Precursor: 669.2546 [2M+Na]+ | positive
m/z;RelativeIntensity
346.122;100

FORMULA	C17H19F2NO3
FRAGMENTS	346.122 C17H19F2NNaO3+
SMILES	O=C(O)CCN(Cc1ccc(F)c(F)c1)C(=O)C1C2CCCC21
INSTRUMENT	Bruker timsTOF Pro 2
COLLISION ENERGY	40 eV
CCS	254.0
